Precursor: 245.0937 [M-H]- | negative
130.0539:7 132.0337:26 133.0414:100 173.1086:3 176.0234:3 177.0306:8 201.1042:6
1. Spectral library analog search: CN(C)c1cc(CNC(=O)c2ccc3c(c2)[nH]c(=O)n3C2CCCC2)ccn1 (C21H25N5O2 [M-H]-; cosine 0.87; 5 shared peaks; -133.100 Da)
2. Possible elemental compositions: C8H17F3N2OS (-1.6 ppm), C13H14N2O3 (+2.2 ppm), C13H14F4 (-8.9 ppm); 16 CHNOPSFCl formulas within 10 ppm
3. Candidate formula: C13H14N2O3
4. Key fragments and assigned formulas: 177.0306 C8H5N2O3-; 133.0414 C7H5N2O-; 132.0337 C7H4N2O-
5. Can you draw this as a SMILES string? O=C(O)c1ccc2c(c1)[nH]c(=O)n2C1CCCC1
6. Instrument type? Bruker timsTOF Pro 2
7. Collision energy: 40 eV
8. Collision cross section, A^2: 156.4
